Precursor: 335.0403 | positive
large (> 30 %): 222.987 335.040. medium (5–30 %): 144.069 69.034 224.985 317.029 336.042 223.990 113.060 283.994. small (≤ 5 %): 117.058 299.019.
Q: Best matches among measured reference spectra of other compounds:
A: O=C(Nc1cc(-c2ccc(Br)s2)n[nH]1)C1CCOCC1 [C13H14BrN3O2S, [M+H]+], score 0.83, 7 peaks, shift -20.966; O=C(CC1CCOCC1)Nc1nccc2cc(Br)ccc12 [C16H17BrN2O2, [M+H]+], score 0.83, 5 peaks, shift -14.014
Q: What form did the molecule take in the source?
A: [M+H]+
Q: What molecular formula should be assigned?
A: C15H15BrN2O2
Q: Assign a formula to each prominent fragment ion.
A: 317.029 C15H14BrN2O+, 222.987 C9H8BrN2+, 144.069 C9H8N2+, 113.060 C6H9O2+, 69.034 C4H5O+
Q: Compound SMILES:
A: O=C(CC1CCOC1)Nc1ccc(Br)c2cccnc12
Q: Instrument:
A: Bruker timsTOF Pro 2
Q: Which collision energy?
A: stepped 20/40/60 eV
Q: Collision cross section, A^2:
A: 162.9
